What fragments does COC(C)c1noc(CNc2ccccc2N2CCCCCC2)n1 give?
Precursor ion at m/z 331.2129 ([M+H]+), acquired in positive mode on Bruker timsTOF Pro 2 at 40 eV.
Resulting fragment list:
+++, over 30%:
133.0764 [C8H9N2+] 145.0767 [C9H9N2+] 146.0840 [C9H10N2+] 187.1238 [C12H15N2+] 188.1304 [C12H16N2+] 201.1394 [C13H17N2+] 203.1550 [C13H19N2+]
++, 5 to 30%:
118.0533 [C7H6N2+] 119.0608 [C7H7N2+] 121.0765 [C7H9N2+] 131.0606 [C8H7N2+] 132.0686 [C8H8N2+] 147.0916 [C9H11N2+] 158.0843 [C10H10N2+] 159.0918 [C10H11N2+] 173.1090 [C11H13N2+]
Collision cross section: 174.3
